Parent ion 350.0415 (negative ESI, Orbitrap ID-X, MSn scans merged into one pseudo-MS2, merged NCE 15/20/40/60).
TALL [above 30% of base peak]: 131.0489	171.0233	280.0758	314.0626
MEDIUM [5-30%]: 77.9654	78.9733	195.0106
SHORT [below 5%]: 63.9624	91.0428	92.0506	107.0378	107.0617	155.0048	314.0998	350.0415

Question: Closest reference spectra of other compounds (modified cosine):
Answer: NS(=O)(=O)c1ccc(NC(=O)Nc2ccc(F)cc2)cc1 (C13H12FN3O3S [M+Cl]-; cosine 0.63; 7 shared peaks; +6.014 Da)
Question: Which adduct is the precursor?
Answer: [M+Cl]-
Question: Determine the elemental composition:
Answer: C12H17N3O3S2
Question: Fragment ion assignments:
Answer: 314.0626 C12H16N3O3S2-, 171.0233 C6H7N2O2S-, 78.9733 HNO2S-
Question: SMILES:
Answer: O=S(N)(=O)c1ccc(NC(=S)NCC2CCCO2)cc1
Question: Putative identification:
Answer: 4-({[(tetrahydro-2-furanylmethyl)amino]carbothioyl}amino)benzenesulfonamide
